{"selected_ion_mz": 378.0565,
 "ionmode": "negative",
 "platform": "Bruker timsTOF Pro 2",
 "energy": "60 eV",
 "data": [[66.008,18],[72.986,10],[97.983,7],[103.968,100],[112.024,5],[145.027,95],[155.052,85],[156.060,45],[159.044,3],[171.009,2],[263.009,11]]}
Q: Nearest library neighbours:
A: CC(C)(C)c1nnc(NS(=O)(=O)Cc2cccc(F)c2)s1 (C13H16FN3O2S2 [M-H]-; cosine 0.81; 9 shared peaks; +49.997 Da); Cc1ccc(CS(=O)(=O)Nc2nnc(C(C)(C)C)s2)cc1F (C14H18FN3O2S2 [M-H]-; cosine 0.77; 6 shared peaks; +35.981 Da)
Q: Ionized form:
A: [M-H]-
Q: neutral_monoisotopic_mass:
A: 379.0636
Q: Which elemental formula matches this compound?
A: C14H16F3N3O2S2
Q: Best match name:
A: N-(5-tert-butyl-1,3,4-thiadiazol-2-yl)-1-[2-(trifluoromethyl)phenyl]methanesulfonamide
Q: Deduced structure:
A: CC(C)(C)c1nnc(NS(=O)(=O)Cc2ccccc2C(F)(F)F)s1
